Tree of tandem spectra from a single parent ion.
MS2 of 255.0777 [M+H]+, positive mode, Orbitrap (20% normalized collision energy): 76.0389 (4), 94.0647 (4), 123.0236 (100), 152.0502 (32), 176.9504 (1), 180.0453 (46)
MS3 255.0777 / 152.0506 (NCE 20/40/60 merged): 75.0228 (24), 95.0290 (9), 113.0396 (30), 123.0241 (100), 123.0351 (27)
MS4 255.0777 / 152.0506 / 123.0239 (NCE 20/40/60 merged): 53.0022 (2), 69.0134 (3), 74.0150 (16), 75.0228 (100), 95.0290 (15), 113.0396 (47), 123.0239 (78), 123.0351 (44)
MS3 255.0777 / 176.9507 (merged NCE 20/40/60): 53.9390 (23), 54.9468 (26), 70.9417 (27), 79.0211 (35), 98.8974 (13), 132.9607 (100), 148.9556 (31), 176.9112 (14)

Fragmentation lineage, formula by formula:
C11H12FN2O4+, minus C3H5NO3 gives C8H7FNO+, minus CH3N gives C7H4FO+
formula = C11H11FN2O4
smiles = N(CC(=O)O)C(=O)CNC(=O)c1ccc(F)cc1
